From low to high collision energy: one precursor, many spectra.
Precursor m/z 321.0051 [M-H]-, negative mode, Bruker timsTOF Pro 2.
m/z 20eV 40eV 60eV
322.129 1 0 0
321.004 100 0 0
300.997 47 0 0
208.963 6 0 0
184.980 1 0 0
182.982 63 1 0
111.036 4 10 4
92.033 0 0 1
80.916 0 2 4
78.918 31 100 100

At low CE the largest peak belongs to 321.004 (C14H11BrFN2O-); by high CE, 78.918 (Br-) is largest.
Which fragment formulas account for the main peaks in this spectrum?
300.997 C14H10BrN2O-, 182.982 C8H8Br-, 111.036 C5H4FN2-, 78.918 Br-
Anyone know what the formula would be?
C14H12BrFN2O
Annotated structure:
Cc1cc(Br)ccc1CC(=O)Nc1ccncc1F
